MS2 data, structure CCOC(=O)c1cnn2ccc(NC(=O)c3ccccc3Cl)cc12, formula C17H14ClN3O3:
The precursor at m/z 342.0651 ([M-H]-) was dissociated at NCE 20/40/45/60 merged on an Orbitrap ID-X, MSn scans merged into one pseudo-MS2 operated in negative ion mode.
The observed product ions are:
41.998;16(CNO-)  86.004;9  113.014;24(C7HN2-)  157.028;8(C8H3N3O-)  158.036;14(C8H4N3O-)  184.015;14(C9H2N3O2-)  230.057;57(C11H8N3O3-)  342.064;100(C17H13ClN3O3-)
